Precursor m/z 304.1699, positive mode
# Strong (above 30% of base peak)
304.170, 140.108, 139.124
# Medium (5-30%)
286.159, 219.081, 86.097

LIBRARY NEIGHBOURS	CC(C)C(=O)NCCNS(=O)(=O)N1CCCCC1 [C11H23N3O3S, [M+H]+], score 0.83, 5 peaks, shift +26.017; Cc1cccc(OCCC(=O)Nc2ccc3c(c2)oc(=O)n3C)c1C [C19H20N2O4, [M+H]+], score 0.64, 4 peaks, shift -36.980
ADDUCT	[M+H]+
CANDIDATE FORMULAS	C13H23ClFN5 (+0.1 ppm), C13H25N3O3S (+3.2 ppm), C10H24ClF2N5O (-3.7 ppm); 19 CHNOPSFCl formulas within 10 ppm
FORMULA	C13H25N3O3S
FRAGMENTS	140.108 C8H14NO+; 139.124 C8H15N2+; 86.097 C5H12N+
GROUPS	lactam, sulfonamide, piperidine
SMILES	O=C1CCCCCN1CCNS(=O)(=O)N1CCCCC1
INSTRUMENT	Bruker timsTOF Pro 2
COLLISION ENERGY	20 eV
CCS	164.8
